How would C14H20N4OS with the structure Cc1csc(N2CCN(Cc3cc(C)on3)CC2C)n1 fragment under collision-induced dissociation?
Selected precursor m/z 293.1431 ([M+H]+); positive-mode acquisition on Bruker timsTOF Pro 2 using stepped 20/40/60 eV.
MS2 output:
above 30% of base peak	141.048 [C6H9N2S+], 210.106 [C10H16N3S+], 293.144 [C14H21N4OS+]
5-30%	73.011, 94.065 [C6H8N+], 96.081 [C6H10N+], 114.025 [C4H6N2S+], 114.037, 115.033 [C4H7N2S+], 153.049 [C7H9N2S+], 155.064 [C7H11N2S+]
below 5%	181.080 [C9H13N2S+]
CCS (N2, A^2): 167.8
